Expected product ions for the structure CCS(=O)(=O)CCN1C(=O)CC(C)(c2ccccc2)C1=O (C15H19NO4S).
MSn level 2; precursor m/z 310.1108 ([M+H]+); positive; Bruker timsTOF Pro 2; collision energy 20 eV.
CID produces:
**<5%** 91.055 [C7H7+], 121.032 [C4H9O2S+]
**5-30%** 117.070 [C9H9+], 188.107 [C12H14NO+], 216.103 [C13H14NO2+], 240.106 [C12H18NO2S+]
**>30%** 119.086 [C9H11+], 138.059 [C4H12NO2S+], 145.066 [C10H9O+], 164.038 [C5H10NO3S+], 282.117 [C14H20NO3S+], 310.112 [C15H20NO4S+]
Ion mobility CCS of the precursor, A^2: 165.6
